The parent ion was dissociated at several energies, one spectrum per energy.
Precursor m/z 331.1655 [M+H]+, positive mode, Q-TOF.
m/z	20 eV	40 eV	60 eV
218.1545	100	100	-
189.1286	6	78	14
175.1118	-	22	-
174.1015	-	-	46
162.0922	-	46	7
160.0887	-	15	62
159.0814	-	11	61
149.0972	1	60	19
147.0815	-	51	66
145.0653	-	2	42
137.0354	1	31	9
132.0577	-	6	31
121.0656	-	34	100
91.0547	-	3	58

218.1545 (C14H20NO+) dominates at low energy and 121.0656 (C8H9O+) at high energy.
Question: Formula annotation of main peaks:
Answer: 218.1545 C14H20NO+, 189.1286 C13H17O+, 175.1118 C12H15O+, 162.0922 C10H12NO+, 160.0887 C11H12O+, 159.0814 C11H11O+, 149.0972 C10H13O+, 147.0815 C10H11O+
Question: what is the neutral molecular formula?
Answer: C18H22N2O4
Question: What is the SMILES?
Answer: C1(c2cccc(OC)c2)CCN(Cc2nc(C(=O)O)co2)C1(C)C
